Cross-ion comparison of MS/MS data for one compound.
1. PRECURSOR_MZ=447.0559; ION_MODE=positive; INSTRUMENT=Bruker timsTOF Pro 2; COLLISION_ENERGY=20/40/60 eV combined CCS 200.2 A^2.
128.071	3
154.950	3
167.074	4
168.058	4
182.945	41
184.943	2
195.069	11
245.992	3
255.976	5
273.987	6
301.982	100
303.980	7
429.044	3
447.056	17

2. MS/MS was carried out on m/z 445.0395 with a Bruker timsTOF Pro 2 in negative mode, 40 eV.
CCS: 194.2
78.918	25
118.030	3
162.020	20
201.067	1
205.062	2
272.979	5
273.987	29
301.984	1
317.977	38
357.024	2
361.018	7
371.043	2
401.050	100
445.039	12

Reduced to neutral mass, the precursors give 446.0486 from 447.0559 as [M+H]+; 446.0468 from 445.0395 as [M-H]-.
Best-fit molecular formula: C20H19BrN2O5. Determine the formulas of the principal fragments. from the [M+H]+ precursor, 301.982 C14H9BrNO2+, 273.987 C13H9BrNO+, 255.976 C13H7BrN+, 195.069 C13H9NO+, 182.945 C7H4BrO+. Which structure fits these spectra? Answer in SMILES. c1ccc(NC(=O)c2cccc(Br)c2)cc1C(=O)N1CCOC(CC(=O)O)C1.
